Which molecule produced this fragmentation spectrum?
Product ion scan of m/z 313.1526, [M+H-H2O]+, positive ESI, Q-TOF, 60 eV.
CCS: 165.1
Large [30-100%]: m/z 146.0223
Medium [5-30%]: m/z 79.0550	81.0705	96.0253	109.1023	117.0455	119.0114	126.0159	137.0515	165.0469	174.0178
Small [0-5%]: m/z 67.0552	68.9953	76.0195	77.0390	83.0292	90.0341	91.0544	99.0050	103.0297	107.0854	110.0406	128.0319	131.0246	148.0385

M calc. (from [M+H-H2O]+): 313.1526 + 17.0033 = 330.1559 Da
46 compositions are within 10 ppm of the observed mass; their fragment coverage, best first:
C16H21F3N2O2 +1.1 ppm, 100%
C14H18N8O2 +1.9 ppm, 79%
C14H26N4OS2 +3.3 ppm, 73%
Alternative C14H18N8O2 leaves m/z 110.0406 unexplained; C16H21F3N2O2 annotates it as C6H5FN+.
Consensus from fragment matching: C16H21F3N2O2 (+1.1 ppm error, RDBE 6).
Annotated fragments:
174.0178 C7H3F3NO+, loss of C9H17N
165.0469 C8H6FN2O+, loss of C8H14F2
146.0223 C6H3F3N+, loss of C10H17NO
109.1023 C8H13+, loss of C8H7F3N2O
81.0705 C6H9+, loss of C10H11F3N2O
Which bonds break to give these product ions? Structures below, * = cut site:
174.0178 *C(=O)c1ccncc1C(F)(F)F
146.0223 *c1ccncc1C(F)(F)F
109.1023 *CC1(*)CCCCCC1
81.0705 *CCCCCC*
Candidate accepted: CN(CC1(O)CCCCCC1)C(=O)c1ccncc1C(F)(F)F, C16H21F3N2O2.
